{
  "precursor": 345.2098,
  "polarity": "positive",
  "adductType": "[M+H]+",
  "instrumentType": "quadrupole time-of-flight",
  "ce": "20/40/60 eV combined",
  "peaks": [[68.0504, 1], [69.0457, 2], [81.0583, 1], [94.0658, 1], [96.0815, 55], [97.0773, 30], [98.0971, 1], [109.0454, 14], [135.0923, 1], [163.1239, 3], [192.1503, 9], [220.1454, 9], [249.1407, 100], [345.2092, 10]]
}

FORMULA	C19H25FN4O
SMILES	CCn1ccnc1C1CCCCN1CC(=O)NCc1ccc(F)cc1
